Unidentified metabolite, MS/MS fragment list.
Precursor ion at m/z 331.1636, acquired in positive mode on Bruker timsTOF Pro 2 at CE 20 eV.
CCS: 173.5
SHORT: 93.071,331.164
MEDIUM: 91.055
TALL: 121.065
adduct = [M+H]+
neutral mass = 330.1555
formula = C16H21F3N2O2
name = 1-(5-{[(2-methoxyphenyl)methyl]amino}-2-(trifluoromethyl)piperidin-1-yl)ethan-1-one
smiles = COc1ccccc1CNC1CCC(C(F)(F)F)N(C(C)=O)C1
